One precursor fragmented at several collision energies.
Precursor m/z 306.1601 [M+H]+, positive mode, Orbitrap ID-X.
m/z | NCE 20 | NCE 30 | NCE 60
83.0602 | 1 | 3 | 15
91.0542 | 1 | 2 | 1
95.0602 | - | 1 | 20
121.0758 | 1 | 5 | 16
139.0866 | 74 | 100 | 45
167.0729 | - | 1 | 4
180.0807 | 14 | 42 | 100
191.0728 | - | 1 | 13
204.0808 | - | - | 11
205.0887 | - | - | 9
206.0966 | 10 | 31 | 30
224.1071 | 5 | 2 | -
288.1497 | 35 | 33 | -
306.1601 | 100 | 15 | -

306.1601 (C19H20N3O+) rules the low-energy spectrum, and 180.0807 (C13H10N+) rules the high-energy one.
Fragments: 288.1497 C19H18N3+; 206.0966 C15H12N+; 204.0808 C15H10N+; 191.0728 C14H9N+; 180.0807 C13H10N+; 139.0866 C7H11N2O+; 121.0758 C7H9N2+; 95.0602 C5H7N2+
Formula: C19H19N3O
Smiles: c12ccccc1c1ccccc1n2CC(O)Cn1ccc(C)n1
